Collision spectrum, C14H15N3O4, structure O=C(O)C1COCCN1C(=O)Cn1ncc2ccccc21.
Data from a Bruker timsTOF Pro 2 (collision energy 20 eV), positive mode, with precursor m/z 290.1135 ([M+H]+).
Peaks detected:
TALL: m/z 290.114; 244.109; 131.061
MEDIUM: m/z 144.066; 86.060
SHORT: m/z 272.104; 177.066
